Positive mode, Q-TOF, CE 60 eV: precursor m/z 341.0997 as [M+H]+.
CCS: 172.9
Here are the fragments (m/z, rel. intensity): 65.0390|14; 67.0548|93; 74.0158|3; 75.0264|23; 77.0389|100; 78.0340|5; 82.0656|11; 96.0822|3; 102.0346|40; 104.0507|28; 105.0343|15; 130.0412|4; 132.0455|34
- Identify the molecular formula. C15H20N2O3S2
- Resolved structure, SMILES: CCSC1CCC(NS(=O)(=O)Cc2noc3ccccc23)C1
